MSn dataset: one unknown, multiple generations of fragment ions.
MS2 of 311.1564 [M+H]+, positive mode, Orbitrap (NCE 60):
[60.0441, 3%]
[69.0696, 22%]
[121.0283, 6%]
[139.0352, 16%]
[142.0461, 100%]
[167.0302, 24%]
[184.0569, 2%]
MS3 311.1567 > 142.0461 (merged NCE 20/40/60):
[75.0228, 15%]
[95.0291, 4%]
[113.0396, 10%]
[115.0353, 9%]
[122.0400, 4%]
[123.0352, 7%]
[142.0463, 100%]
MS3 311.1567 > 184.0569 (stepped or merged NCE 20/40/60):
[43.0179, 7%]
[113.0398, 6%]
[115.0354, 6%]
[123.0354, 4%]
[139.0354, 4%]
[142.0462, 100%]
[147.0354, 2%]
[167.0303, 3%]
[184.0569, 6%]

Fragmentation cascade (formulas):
C16H21F2N2O2+ -(C9H15NO2)-> C7H6F2N+
C16H21F2N2O2+ -(C7H13NO)-> C9H8F2NO+
{"formula": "C16H20F2N2O2", "smiles": "c1(C(CC(=O)NC2CCCC2)NC(C)=O)c(F)cccc1F"}
